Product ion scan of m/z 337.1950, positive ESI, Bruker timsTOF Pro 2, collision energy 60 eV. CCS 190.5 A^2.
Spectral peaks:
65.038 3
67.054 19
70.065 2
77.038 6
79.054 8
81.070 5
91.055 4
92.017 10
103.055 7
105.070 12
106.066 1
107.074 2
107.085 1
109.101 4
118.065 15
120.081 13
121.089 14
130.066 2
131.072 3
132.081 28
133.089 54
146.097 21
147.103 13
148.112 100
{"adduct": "[M+H]+", "neutral_mass": "336.1871", "precursor_ion": "C18H29N2O2S+", "fragments": "148.112 C10H14N+; 146.097 C10H12N+; 133.089 C9H11N+; 132.081 C9H10N+; 67.054 C5H7+", "formula": "C18H28N2O2S", "rdbe": "6", "groups": "secondary amine, sulfonamide, benzene ring", "smiles": "CC(NC1CCC12CCCC2)c1ccc(S(=O)(=O)N(C)C)cc1", "name": "N,N-dimethyl-4-[1-({spiro[3.4]octan-1-yl}amino)ethyl]benzene-1-sulfonamide"}
